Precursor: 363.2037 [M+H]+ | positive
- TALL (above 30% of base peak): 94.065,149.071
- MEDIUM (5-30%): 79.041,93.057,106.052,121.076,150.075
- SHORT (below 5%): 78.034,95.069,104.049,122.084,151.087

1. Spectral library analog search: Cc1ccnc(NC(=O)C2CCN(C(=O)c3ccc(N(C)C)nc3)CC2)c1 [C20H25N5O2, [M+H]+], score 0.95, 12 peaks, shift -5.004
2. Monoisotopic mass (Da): 362.1954
3. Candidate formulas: C18H26N4O4 (+2.8 ppm), C16H28F2N4OS (+3.4 ppm), C18H34O3S2 (+4.1 ppm), C20H33Cl2F (+5.8 ppm); 40 CHNOPSFCl formulas within 10 ppm
4. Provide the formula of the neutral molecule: C18H26N4O4
5. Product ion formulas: 151.087 C8H11N2O+, 149.071 C8H9N2O+, 122.084 C7H10N2+, 121.076 C7H9N2+, 104.049 C7H6N+, 94.065 C6H8N+, 93.057 C6H7N+, 78.034 C5H4N+
6. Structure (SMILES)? CC(=O)N(CC(=O)O)C1CCCN(C(=O)c2ccc(N(C)C)nc2)CC1
7. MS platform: Bruker timsTOF Pro 2
8. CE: 60 eV
9. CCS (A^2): 187.0
